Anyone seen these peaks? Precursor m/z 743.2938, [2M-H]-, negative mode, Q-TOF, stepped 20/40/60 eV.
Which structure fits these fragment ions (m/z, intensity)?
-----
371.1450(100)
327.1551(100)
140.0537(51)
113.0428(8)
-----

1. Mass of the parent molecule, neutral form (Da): 372.1508
2. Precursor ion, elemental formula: C40H47N4O6S2-
3. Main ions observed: 140.0537 C7H10NS-
4. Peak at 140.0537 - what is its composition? C7H10NS-
5. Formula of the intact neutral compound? C20H24N2O3S
6. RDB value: 10
7. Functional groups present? carboxylic acid; amide; benzene ring; piperidine; thiazole
8. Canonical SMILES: CC(C)(C)c1ncsc1C(=O)N1CCC(C(=O)O)(c2ccccc2)CC1
